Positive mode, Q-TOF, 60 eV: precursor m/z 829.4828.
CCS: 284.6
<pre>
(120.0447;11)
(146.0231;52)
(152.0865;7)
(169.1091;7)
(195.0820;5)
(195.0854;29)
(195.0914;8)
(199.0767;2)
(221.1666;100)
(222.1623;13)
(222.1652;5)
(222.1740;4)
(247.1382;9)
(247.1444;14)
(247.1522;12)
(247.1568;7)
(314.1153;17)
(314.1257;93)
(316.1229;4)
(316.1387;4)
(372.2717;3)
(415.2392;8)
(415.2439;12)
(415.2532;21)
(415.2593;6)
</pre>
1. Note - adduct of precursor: [2M+H]+
2. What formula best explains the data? C21H30N6O3
3. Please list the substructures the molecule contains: amide, urea, benzene ring, piperidine
4. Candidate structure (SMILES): CCCN(CCC)C(=O)c1ccc(NC(=O)N2CCC(c3nc(=O)[nH][nH]3)CC2)cc1
